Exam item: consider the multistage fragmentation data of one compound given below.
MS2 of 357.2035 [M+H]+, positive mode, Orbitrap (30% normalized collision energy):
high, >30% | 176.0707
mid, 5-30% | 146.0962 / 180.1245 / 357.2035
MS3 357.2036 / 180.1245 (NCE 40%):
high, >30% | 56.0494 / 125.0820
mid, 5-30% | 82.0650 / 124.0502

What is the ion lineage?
C18H25N6O2+, minus C10H11NO2 gives C8H14N5+
Q: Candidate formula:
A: C18H24N6O2
Q: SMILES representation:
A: CN(C)C(=O)c1ccc(C(=O)N2CCC(c3nc(N)n(C)n3)CC2)cc1
